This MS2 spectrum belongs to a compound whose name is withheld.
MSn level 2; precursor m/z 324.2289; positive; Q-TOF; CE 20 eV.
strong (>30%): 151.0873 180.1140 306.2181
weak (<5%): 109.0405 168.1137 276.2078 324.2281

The [M+H]+ assignment implies a neutral mass of 324.2289 - 1.0073 = 323.2216 Da.
Mass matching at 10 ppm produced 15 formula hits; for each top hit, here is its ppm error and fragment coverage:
C17H29N3O3 +2.3 ppm, 100%
C15H34NO4P -2.9 ppm, 100%
C16H34ClNO3 -3.4 ppm, 99%
C15H26FN7 -5.4 ppm, 81%
C17H29F4N -6.2 ppm, 51%
Candidate C17H29N3O3 preferred (+2.3 ppm, RDBE 5); candidates such as C15H34NO4P achieve the same coverage only with more heteroatom kinds.
Peak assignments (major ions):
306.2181 C17H28N3O2+, loss of water (H2O)
180.1140 C9H14N3O+, loss of C8H16O2
151.0873 C8H11N2O+, loss of C9H19NO2
Putative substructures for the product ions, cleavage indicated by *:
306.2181 *C1(C(C)(C)CNC(=O)c2cc(C)n(C(C)C)n2)CCOCC1
180.1140 *CNC(=O)c1cc(C)n(C(C)C)n1
151.0873 *C(=O)c1cc(C)n(C(C)C)n1
The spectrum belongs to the C17H29N3O3 compound Cc1cc(C(=O)NCC(C)(C)C2(O)CCOCC2)nn1C(C)C.
